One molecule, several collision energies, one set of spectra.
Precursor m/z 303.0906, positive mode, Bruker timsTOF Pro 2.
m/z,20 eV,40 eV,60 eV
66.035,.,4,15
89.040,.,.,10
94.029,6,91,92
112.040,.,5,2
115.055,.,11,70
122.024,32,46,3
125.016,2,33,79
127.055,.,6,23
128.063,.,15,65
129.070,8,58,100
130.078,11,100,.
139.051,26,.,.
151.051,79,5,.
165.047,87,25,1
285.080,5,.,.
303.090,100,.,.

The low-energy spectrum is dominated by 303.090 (C16H16ClN2O2+), the high-energy spectrum by 129.070 (C10H9+).
adduct	[M+H]+
fragments	165.047 C10H10Cl+, 151.051 C7H7N2O2+, 139.051 C6H7N2O2+, 130.078 C10H10+, 129.070 C10H9+, 128.063 C10H8+, 127.055 C10H7+, 125.016 C7H6Cl+
formula	C16H15ClN2O2
smiles	O=C(c1cccc(=O)[nH]1)N1CCCC1c1ccccc1Cl
